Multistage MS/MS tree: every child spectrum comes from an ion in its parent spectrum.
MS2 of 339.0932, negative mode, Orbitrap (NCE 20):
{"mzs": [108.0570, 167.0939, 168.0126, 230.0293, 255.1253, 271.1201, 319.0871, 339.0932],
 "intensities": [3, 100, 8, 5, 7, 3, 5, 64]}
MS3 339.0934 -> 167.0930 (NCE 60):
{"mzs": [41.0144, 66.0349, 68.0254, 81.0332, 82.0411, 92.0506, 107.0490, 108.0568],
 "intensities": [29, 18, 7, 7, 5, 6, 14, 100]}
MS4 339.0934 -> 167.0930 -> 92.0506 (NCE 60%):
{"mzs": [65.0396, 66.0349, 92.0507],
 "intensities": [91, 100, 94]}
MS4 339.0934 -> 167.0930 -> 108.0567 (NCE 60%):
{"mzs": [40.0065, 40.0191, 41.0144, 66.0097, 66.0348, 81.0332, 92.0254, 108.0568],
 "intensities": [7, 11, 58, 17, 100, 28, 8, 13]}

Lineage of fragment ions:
C14H16FN4O3S- -(C7H5FO2S)-> C7H11N4O- -(C2H5NO)-> C5H6N3-
1. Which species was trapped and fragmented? [M-H]-
2. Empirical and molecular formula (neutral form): C14H17FN4O3S
3. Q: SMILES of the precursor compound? n1cn[nH]c1C1CCC(CNS(=O)(=O)Cc2ccccc2F)O1
